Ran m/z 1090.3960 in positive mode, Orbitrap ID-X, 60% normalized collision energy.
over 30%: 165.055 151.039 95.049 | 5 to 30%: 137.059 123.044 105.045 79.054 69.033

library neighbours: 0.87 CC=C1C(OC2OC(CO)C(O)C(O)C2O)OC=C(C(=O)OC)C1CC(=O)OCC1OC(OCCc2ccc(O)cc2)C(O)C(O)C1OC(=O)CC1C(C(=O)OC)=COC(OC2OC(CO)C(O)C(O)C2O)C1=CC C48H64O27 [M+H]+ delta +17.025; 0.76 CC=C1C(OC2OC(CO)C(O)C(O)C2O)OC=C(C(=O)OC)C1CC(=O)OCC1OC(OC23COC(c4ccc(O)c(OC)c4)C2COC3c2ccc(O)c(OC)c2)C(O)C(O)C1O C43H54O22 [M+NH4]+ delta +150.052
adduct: [M+NH4]+
formula: C48H64O27
np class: Terpenoids / Monoterpenoids
smiles: CC=C1C(OC2OC(CO)C(O)C(O)C2O)OC=C(C(=O)OC)C1CC(=O)OCC1OC(OCCc2ccc(O)cc2)C(OC(=O)CC2C(C(=O)OC)=COC(OC3OC(CO)C(O)C(O)C3O)C2=CC)C(O)C1O
name: Oleonuezhenide
main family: Oleaceae
